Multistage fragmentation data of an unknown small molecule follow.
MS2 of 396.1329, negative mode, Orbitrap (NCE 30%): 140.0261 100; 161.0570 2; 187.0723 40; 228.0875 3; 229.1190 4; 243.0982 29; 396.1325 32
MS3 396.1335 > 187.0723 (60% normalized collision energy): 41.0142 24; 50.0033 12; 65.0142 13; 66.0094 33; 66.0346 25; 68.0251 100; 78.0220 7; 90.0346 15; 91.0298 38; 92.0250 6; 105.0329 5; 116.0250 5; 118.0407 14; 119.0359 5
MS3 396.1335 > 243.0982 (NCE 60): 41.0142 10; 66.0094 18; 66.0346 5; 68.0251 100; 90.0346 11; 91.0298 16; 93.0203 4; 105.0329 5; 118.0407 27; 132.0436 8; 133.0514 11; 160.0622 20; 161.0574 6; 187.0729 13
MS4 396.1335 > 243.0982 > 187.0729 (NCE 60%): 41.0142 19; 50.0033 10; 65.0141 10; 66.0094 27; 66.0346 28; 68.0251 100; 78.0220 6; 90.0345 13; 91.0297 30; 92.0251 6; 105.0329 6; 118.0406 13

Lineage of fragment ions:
C19H19ClN7O- -(C11H12ClNO)-> C8H7N6-
C19H19ClN7O- -(C8H8ClN)-> C11H11N6O- -(C3H4O)-> C8H7N6-
Q: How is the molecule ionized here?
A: [M-H]-
Q: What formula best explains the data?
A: C19H20ClN7O
Q: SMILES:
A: Cc1ccc(NC(=O)C2CCCN(c3ccc(-n4cncn4)nn3)C2)c(Cl)c1
